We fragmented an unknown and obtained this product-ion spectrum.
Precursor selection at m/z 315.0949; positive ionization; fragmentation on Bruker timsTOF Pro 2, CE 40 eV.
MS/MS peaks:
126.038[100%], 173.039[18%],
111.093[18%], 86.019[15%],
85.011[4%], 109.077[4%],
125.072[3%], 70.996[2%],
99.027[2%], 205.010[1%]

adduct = [M+H]+
formula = C12H18N4O2S2
smiles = Cc1nc(CNS(=O)(=O)c2c(C)nn(C)c2C)sc1C
name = N-[(4,5-dimethyl-1,3-thiazol-2-yl)methyl]-1,3,5-trimethyl-1H-pyrazole-4-sulfonamide
